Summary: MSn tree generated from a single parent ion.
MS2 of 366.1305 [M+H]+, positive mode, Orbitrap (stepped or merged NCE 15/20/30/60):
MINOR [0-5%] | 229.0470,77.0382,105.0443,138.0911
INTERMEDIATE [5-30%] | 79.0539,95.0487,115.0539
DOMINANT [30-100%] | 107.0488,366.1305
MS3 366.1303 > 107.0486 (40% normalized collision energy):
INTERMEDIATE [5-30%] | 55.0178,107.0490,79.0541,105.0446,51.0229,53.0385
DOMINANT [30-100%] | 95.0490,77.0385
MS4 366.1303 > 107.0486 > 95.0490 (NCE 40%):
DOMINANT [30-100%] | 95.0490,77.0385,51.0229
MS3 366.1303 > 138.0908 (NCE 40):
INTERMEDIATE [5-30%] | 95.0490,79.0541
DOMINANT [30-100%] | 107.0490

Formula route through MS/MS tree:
C19H19F3NO3+ -(C12H12F3NO2)-> C7H7O+ -(C)-> C6H7O+
C19H19F3NO3+ -(C11H7F3O2)-> C8H12NO+
Identify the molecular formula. C19H18F3NO3. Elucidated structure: CN(Cc1cccc(O)c1)C(=O)C1CC1c1ccccc1OC(F)(F)F.
